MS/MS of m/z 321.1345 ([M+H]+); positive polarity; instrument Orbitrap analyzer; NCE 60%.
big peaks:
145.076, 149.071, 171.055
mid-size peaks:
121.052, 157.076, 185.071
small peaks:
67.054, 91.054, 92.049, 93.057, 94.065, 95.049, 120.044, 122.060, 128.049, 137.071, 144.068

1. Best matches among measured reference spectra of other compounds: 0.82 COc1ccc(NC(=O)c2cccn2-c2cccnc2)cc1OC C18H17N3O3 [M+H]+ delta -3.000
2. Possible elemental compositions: C18H16N4O2 (-0.3 ppm), C10H18ClFN8O (-1.2 ppm), C10H20N6O4S (+1.7 ppm), C11H16N10S (-2.5 ppm), C15H17FN4O3 (-3.9 ppm); 27 CHNOPSFCl formulas within 5 ppm
3. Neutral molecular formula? C18H16N4O2
4. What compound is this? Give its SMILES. O=C(Cn1nc(C2CC2)ccc1=O)Nc1cccc2ncccc12
